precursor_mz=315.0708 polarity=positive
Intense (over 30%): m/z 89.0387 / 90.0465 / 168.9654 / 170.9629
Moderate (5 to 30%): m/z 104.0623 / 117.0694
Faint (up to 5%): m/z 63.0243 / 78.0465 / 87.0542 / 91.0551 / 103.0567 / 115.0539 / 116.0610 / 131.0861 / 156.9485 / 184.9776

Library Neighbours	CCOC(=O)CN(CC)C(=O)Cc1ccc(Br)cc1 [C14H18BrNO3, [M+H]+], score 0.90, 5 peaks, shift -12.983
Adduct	[M+H]+
Formula	C13H19BrN2O2
Fragments	117.0694 C9H9+, 115.0539 C9H7+
Smiles	Brc1cccc(C(C)(C)CNC(=O)NCCO)c1
Instrument	Bruker timsTOF Pro 2
Collision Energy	60 eV
Ccs	159.9
